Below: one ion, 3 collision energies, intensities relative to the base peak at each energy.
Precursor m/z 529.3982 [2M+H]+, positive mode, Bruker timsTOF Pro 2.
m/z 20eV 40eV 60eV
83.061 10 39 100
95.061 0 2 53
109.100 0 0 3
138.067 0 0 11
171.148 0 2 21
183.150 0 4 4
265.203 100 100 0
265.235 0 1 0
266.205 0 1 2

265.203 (C14H25N4O+) rules the low-energy spectrum, and 83.061 (C4H7N2+) rules the high-energy one.
1. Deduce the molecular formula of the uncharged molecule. C14H24N4O
2. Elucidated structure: Cc1n[nH]cc1CNC(=O)NCC1CCC(C)CC1
